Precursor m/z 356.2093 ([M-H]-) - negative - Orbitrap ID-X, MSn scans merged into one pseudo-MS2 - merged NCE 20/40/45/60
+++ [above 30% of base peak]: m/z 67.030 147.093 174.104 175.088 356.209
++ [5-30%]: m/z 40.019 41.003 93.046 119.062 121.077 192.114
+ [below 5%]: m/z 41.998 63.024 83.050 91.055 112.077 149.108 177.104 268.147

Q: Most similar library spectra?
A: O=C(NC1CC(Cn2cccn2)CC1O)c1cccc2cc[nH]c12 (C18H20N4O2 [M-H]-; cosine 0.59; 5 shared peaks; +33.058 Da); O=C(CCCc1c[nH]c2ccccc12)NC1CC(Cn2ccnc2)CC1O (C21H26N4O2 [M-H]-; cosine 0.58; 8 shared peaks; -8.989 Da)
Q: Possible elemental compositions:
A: C19H27N5O2 (+0.3 ppm), C11H31N7O4S (+2.1 ppm), C14H27F4N5O (+3.9 ppm), C16H33F2NO3S (+4.6 ppm); 16 CHNOPSFCl formulas within 5 ppm
Q: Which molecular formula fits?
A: C19H27N5O2
Q: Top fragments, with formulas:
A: 192.114 C10H14N3O-, 175.088 C10H11N2O-, 174.104 C10H12N3-, 147.093 C9H11N2-, 67.030 C3H3N2-
Q: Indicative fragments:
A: 41.998 = cyanate
Q: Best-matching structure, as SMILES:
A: O=C(CCc1n[nH]c2c1CCCC2)NC1CC(Cn2cccn2)CC1O
